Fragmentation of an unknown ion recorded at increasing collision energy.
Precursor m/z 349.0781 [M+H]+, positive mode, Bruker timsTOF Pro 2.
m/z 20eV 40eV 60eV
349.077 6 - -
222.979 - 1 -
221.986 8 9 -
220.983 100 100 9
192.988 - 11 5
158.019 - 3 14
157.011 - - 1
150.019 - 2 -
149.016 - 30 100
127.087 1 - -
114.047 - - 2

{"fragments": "220.983 C11H6ClOS+, 192.988 C10H6ClS+, 158.019 C10H6S+", "formula": "C17H17ClN2O2S", "smiles": "CCN(C(=O)c1csc(-c2ccc(Cl)cc2)c1)C1CCNC1=O", "name": "5-(4-chlorophenyl)-N-ethyl-N-(2-oxopyrrolidin-3-yl)thiophene-3-carboxamide"}
